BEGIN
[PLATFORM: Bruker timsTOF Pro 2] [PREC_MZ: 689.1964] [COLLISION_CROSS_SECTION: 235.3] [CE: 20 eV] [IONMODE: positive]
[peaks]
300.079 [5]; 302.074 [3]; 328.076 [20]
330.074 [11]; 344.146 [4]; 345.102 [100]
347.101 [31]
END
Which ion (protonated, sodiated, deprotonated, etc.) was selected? [2M+H]+
Uncharged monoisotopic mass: 344.0939
Neutral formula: C15H18ClFN2O4
